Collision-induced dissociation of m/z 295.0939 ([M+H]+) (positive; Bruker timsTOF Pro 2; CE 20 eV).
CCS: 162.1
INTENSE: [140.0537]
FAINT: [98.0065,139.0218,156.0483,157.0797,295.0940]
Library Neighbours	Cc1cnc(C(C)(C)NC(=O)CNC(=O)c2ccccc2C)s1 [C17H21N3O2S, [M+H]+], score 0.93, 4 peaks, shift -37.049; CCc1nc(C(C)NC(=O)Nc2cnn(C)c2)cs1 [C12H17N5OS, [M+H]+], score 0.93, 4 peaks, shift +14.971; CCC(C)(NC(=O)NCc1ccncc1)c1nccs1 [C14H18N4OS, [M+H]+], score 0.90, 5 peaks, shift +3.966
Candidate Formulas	C8H15ClF4N4O (-1.5 ppm), C14H18N2OS2 (+1.9 ppm), C6H14F4N6OS (-6.7 ppm); 52 CHNOPSFCl formulas within 10 ppm
Formula	C14H18N2OS2
Fragments	140.0537 C7H10NS+
Groups	amide, thiophene, thiazole
Smiles	N(C(=O)CCc1ccsc1)C(C)(CC)c1nccs1
